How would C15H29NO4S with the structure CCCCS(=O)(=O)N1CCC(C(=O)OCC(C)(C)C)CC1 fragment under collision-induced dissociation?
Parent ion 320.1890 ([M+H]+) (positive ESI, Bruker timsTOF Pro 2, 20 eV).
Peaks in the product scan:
84.0809 (I=2)
130.0867 (I=3)
150.0588 (I=14)
200.1652 (I=5)
204.1061 (I=100)
232.1008 (I=67)
250.1118 (I=15)
320.1901 (I=9)
CCS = 179.6
